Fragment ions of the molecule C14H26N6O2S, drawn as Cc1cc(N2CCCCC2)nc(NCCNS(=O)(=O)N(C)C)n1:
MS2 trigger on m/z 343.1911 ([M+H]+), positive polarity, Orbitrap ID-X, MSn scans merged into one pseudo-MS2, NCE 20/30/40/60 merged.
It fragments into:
56.0495/0.03 (C3H6N+)
84.0807/0.05 (C5H10N+)
95.0604/0.02 (C5H7N2+)
121.0760/0.03 (C7H9N2+)
123.0790/0.02 (C6H9N3+)
132.0808/0.02
133.0760/0.06 (C8H9N2+)
159.0917/0.07 (C10H11N2+)
177.1135/0.08 (C9H13N4+)
194.1288/0.06
205.1448/0.90 (C11H17N4+)
206.1526/0.05 (C11H18N4+)
228.0605/0.03
234.1714/0.03 (C12H20N5+)
298.1332/1.00 (C12H20N5O2S+)
343.1918/0.13 (C14H27N6O2S+)
